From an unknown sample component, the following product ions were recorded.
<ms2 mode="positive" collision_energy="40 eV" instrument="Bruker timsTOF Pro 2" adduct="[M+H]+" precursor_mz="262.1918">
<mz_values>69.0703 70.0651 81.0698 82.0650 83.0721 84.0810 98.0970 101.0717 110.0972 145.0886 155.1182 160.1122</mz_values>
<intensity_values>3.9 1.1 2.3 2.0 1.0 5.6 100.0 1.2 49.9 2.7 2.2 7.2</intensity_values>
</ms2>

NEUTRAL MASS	261.1841
FORMULA	C15H23N3O
RDBE	6
GROUPS	amide, tertiary amine, aniline nitrogen, benzene ring, piperidine
SMILES	Cc1ccc(NC2CCN(C(C)C(N)=O)CC2)cc1
NAME	2-{4-[(4-methylphenyl)amino]piperidin-1-yl}propanamide
